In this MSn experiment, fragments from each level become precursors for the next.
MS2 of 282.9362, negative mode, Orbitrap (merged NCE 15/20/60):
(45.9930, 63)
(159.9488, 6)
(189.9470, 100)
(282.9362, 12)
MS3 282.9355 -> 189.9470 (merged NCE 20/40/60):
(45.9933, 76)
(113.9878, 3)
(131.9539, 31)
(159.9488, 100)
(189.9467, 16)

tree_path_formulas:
C7H5Cl2N2O4S- -(CH3NO2S)-> C6H2Cl2NO2-
- How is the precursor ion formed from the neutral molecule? [M-H]-
- What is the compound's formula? C7H6Cl2N2O4S
- Please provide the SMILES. CNS(=O)(=O)c1c(Cl)cc(Cl)cc1[N+](=O)[O-]
